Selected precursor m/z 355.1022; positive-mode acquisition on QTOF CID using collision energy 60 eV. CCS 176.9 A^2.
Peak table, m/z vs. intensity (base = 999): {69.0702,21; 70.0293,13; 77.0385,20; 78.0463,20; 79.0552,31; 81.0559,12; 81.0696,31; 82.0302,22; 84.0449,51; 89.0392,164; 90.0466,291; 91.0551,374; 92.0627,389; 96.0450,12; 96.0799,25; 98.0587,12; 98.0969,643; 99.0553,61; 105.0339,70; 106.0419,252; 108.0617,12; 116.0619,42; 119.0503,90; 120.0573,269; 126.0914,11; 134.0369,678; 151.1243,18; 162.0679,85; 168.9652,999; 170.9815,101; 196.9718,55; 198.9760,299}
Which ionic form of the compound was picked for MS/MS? [M+H]+
The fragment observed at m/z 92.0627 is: C7H8+
What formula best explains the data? C16H23BrN2O2
Structure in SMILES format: c1(OCCC(=O)N2CCC(N)CC2C)ccc(C)cc1Br
Name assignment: 1-(4-amino-2-methylpiperidin-1-yl)-3-(2-bromo-4-methylphenoxy)propan-1-one
